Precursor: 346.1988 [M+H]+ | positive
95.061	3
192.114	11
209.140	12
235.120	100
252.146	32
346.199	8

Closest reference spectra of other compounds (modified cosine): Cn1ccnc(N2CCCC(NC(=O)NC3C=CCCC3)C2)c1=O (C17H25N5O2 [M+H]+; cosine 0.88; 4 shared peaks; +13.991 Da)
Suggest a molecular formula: C16H23N7O2
Annotated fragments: 252.146 C11H18N5O2+, 235.120 C11H15N4O2+, 209.140 C10H17N4O+, 192.114 C10H14N3O+
How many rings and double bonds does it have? 9
Which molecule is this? 3-[(3-methyl-1H-pyrazol-4-yl)methyl]-1-[1-(4-methyl-3-oxo-3,4-dihydropyrazin-2-yl)piperidin-3-yl]urea
Top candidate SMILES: Cc1n[nH]cc1CNC(=O)NC1CCCN(c2nccn(C)c2=O)C1
MS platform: Bruker timsTOF Pro 2
CE: 20 eV
CCS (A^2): 179.7
